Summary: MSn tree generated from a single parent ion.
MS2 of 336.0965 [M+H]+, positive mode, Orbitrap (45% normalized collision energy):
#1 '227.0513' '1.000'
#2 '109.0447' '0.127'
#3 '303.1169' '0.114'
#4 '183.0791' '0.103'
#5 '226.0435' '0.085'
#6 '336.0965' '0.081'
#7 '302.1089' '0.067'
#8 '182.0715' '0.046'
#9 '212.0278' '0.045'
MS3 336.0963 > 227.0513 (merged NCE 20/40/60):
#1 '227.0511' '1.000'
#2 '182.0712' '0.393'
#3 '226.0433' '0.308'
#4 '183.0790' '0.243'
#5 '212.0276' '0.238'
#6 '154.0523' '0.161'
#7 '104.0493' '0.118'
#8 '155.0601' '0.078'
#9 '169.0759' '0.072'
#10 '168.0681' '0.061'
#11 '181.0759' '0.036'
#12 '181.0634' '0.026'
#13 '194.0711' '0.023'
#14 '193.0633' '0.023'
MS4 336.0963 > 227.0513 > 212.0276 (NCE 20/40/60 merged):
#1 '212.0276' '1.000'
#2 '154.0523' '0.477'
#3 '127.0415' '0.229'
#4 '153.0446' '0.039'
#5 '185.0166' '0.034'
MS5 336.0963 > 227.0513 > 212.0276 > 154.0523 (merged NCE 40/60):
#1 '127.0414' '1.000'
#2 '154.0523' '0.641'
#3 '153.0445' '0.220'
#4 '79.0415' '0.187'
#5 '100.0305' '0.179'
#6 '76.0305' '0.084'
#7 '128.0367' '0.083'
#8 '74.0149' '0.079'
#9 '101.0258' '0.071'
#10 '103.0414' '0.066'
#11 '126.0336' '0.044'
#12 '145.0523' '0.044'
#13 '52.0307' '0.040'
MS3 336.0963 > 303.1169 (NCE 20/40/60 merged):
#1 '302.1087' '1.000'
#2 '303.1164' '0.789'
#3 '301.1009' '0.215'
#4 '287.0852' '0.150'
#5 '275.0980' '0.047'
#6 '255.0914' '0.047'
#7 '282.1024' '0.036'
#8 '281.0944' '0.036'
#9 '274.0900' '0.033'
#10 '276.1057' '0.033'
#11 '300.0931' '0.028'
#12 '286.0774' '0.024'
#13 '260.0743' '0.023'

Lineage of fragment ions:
C19H15FN3S+ -(C7H6F)-> C12H9N3S+ -(CH3)-> C11H6N3S+
C19H15FN3S+ -(HS)-> C19H14FN3+
Question: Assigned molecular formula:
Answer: C19H14FN3S
Question: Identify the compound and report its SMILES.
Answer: Cc1cc(-c2cccnc2)c(C#N)c(SCc2cccc(F)c2)n1
